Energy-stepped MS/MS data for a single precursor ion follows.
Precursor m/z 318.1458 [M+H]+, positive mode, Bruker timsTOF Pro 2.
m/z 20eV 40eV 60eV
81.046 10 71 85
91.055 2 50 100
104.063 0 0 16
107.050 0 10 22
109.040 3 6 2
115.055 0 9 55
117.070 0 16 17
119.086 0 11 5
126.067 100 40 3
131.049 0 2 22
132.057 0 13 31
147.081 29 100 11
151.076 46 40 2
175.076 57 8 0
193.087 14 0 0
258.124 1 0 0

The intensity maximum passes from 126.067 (C5H8N3O+) at low energy to 91.055 (C7H7+) at high energy.
Fragments	193.087 C11H13O3+, 175.076 C11H11O2+, 151.076 C9H11O2+, 147.081 C10H11O+, 132.057 C7H6N3+, 131.049 C9H7O+, 126.067 C5H8N3O+, 119.086 C9H11+
Formula	C16H19N3O4
Smiles	COc1cccc(C(C)(CC(=O)O)NC(=O)Cn2cccn2)c1
